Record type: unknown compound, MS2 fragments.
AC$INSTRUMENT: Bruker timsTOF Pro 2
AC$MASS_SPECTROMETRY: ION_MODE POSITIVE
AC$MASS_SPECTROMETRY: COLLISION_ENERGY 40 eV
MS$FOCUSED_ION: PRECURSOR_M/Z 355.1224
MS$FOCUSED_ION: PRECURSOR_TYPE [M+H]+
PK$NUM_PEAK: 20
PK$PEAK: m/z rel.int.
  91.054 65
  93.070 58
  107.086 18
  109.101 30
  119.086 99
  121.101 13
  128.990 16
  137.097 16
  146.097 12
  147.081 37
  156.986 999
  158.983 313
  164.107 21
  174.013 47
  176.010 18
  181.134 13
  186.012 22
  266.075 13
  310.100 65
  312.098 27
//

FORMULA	C17H20ClFN2O3
SMILES	NC(=O)C1CCC(C2CCN(C(=O)c3c(F)cccc3Cl)CC2)O1
